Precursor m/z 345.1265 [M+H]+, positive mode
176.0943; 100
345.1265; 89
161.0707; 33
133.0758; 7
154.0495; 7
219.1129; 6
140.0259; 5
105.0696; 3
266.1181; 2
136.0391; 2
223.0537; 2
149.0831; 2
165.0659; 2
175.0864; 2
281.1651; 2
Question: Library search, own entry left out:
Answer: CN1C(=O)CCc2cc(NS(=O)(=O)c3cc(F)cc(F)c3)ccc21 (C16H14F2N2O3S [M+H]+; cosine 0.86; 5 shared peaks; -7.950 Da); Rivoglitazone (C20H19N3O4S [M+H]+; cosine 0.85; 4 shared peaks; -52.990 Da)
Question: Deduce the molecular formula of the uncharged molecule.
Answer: C18H20N2O3S
Question: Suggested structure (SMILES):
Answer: Cc1cccc(CS(=O)(=O)Nc2ccc3c(c2)CCC(=O)N3C)c1
Question: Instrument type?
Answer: Orbitrap ID-X
Question: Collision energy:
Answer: stepped or merged NCE 20/45/60
